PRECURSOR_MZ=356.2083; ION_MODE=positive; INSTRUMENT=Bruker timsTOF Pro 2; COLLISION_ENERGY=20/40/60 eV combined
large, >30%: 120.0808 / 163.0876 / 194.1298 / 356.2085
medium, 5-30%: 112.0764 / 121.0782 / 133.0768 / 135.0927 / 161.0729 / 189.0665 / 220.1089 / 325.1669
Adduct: [M+H]+
Neutral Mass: 355.2008
Candidate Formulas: C10H27FN9O2P (+0.2 ppm), C19H25N5O2 (+0.6 ppm), C13H31Cl2N7 (-2.2 ppm), C14H26ClN9 (+3.0 ppm), C15H33NO6S (-5.2 ppm); 32 CHNOPSFCl formulas within 10 ppm
Formula: C19H25N5O2
Fragments: 220.1089 C11H14N3O2+; 194.1298 C10H16N3O+; 163.0876 C9H11N2O+; 121.0782 C7H9N2+; 120.0808 C8H10N+
Groups: amide, lactam, pyridine, imidazole
Smiles: Cc1cc(C)c(CNC(=O)C2CCC(=O)N(C)C2c2nccn2C)cn1
